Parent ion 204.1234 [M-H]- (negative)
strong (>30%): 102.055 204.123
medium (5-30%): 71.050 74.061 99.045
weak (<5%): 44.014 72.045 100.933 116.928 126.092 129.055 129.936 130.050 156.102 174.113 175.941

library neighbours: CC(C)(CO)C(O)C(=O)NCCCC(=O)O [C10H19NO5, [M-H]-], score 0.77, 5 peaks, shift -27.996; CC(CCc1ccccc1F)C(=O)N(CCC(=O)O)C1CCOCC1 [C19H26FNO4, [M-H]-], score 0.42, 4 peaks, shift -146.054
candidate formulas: C10H20FNS (+3.1 ppm), C9H19NO4 (-3.6 ppm)
formula: C9H19NO4
fragments: 126.092 C7H12NO-; 102.055 C4H8NO2-; 99.045 C5H7O2-; 74.061 C3H8NO-; 71.050 C4H7O-
smiles: CC(C)(CO)C(O)C(=O)NCCCO
instrument: Orbitrap ID-X
collision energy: NCE 20
